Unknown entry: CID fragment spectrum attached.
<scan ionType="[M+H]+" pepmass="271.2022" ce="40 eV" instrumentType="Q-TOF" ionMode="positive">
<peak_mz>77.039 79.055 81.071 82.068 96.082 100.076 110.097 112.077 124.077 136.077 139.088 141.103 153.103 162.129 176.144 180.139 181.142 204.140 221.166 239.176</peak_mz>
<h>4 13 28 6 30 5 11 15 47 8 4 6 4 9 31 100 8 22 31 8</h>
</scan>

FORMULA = C14H26N2O3
SMILES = COC1(CN2CCCC(O)(CC(N)=O)C2)CCCC1
